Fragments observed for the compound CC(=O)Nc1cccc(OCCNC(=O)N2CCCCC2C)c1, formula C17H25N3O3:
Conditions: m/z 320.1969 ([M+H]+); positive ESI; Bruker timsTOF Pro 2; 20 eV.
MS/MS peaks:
[100.113,213] (C6H14N+)
[126.092,1000] (C7H12NO+)
[169.134,440] (C9H17N2O+)
[221.093,62] (C11H13N2O3+)
[320.198,454] (C17H26N3O3+)
Ion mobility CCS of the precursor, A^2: 169.2
